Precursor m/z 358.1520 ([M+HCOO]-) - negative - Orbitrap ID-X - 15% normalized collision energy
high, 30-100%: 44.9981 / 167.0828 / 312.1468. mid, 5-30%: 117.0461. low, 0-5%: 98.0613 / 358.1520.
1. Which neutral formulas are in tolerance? C16H19N5O2 (-0.2 ppm), C13H23ClF3N3 (+1.7 ppm), C15H23NO6 (+4.0 ppm); 13 CHNOPSFCl formulas within 5 ppm
2. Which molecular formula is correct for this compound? C16H19N5O2
3. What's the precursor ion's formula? C17H20N5O4-
4. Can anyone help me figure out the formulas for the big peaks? 312.1468 C16H18N5O2-; 167.0828 C8H11N2O2-
5. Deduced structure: CNC(=O)C1CCCCN1C(=O)c1ccc(-n2cnnc2)cc1
